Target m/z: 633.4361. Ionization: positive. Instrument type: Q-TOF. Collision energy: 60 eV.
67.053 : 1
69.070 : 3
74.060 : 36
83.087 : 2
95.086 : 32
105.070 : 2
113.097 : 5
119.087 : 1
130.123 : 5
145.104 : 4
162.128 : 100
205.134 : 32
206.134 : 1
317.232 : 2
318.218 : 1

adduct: [2M+H]+
formula: C19H28N2O2
fragments: 205.134 C12H17N2O+, 162.128 C11H16N+, 130.123 C7H16NO+, 113.097 C7H13O+, 95.086 C7H11+, 74.060 C3H8NO+
smiles: Cc1ccccc1C1(CNC(=O)NC2CCOC(C)(C)C2)CC1
